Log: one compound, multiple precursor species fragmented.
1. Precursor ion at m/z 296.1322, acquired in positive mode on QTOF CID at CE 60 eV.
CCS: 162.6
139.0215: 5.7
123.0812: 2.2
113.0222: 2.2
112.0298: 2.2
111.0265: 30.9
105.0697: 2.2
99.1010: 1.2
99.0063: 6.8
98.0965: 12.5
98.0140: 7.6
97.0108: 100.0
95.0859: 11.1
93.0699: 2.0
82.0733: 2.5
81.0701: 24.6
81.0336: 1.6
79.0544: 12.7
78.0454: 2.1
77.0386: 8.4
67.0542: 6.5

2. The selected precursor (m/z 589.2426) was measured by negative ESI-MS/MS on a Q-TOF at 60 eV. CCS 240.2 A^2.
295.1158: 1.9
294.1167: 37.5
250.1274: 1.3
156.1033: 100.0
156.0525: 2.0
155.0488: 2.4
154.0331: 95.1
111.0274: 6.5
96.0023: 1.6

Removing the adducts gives 295.1249 from 296.1322 as [M+H]+; 295.1249 from 589.2426 as [2M-H]-.
Write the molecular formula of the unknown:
C15H21NO3S
What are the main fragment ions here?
from the [M+H]+ precursor, 111.0265 C6H7S+; 98.0965 C6H12N+; 97.0108 C5H5S+; 81.0701 C6H9+; 79.0544 C6H7+
Structure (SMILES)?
O=C(O)CC1(NC(=O)CCc2ccsc2)CCCCC1
